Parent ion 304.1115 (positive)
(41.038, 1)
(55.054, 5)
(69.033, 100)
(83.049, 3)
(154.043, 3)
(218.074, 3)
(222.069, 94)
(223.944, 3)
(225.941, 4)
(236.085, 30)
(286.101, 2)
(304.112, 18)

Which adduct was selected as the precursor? [M+H]+. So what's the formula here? C15H17N3O2S. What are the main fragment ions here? 236.085 C11H14N3OS+, 222.069 C10H12N3OS+, 83.049 C5H7O+, 69.033 C4H5O+, 55.054 C4H7+. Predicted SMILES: Cc1sc(-c2nnc(C3CC3)o2)cc1NC(=O)C1CCC1. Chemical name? N-[5-(5-CYCLOPROPYL-1,3,4-OXADIAZOL-2-YL)-2-METHYLTHIOPHEN-3-YL]CYCLOBUTANECARBOXAMIDE. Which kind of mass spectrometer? Orbitrap ID-X. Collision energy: NCE 15.
